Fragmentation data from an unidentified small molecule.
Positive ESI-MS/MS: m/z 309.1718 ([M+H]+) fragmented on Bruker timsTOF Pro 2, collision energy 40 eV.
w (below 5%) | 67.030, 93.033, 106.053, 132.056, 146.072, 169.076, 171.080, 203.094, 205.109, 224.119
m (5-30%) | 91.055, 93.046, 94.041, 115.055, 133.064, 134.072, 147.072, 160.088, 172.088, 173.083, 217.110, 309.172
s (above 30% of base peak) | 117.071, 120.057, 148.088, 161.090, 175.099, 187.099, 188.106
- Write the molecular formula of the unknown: C18H20N4O
- Identity: 6-(3-benzylmorpholin-4-yl)-2-ethylpyrimidine-4-carbonitrile
- Give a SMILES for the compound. CCc1nc(C#N)cc(N2CCOCC2Cc2ccccc2)n1
